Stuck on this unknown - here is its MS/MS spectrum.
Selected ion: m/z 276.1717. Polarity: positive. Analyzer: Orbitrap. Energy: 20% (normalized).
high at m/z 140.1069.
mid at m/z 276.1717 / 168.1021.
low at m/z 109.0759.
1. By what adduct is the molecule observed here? [M+H]+
2. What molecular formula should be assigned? C15H21N3O2
3. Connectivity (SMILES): Cc1ccncc1NC(=O)C(C(C)C)N1CCCC1=O
